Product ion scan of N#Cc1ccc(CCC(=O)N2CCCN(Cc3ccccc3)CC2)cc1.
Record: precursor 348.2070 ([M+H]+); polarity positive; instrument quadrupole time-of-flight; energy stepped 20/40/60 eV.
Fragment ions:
mass/charge|RA|label
348.208|100|C22H26N3O+
305.166|5|C20H21N2O+
256.145|4|C15H18N3O+
215.119|8|C13H15N2O+
191.155|3|C12H19N2+
130.066|4|C9H8N+
91.055|84|C7H7+
